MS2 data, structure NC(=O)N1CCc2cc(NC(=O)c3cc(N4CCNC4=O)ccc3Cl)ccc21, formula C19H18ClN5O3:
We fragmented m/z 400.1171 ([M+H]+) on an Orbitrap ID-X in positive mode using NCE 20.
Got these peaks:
133.0761 5 C8H9N2+
223.0272 66 C10H8ClN2O2+
355.0960 2 C18H16ClN4O2+
357.1114 100 C18H18ClN4O2+
